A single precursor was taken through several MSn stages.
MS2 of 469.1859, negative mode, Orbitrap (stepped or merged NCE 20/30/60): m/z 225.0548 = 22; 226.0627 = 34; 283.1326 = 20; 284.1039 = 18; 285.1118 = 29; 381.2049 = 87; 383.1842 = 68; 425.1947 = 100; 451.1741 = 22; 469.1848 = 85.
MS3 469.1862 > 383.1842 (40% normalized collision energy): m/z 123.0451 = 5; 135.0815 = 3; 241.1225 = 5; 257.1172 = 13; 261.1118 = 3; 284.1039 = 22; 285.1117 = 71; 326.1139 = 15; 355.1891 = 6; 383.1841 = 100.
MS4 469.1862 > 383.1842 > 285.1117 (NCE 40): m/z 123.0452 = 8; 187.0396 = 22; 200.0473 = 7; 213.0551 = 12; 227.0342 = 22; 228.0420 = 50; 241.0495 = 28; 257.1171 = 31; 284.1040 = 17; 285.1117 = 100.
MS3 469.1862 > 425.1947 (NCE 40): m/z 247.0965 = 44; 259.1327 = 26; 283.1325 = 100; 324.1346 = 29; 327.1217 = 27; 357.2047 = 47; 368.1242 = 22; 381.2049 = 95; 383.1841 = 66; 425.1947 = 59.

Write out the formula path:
C26H29O8- -(C3H2O3)-> C23H27O5- -(C6H10O)-> C17H17O4-
C26H29O8- -(CO2)-> C25H29O6-
Which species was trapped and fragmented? [M-H]-. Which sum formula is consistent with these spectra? C26H30O8. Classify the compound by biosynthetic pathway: Polyketides; Aromatic polyketides. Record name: Physodic acid. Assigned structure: CCCCCC(=O)Cc1cc(O)cc2c1C(=O)Oc1cc(O)c(C(=O)O)c(CCCCC)c1O2.
